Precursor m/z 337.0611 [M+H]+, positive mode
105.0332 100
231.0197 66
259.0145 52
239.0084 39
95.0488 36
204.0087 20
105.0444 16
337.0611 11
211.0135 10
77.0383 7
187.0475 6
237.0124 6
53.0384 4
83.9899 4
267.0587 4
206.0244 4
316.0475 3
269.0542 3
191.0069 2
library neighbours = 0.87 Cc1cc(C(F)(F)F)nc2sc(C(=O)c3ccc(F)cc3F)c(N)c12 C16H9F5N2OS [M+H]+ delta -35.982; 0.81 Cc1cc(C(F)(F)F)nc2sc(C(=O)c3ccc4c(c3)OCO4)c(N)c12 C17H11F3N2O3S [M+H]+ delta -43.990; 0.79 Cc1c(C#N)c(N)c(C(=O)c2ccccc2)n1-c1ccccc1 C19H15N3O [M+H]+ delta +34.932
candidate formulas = C16H11F3N2OS (-1.8 ppm), C10H11ClF2N6O3 (-3.3 ppm), C10H16ClF3N2O3S (+4.8 ppm); 61 CHNOPSFCl formulas within 5 ppm
formula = C16H11F3N2OS
smiles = Cc1cc(C(F)(F)F)nc2sc(C(=O)c3ccccc3)c(N)c12
instrument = Orbitrap ID-X
collision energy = NCE 60
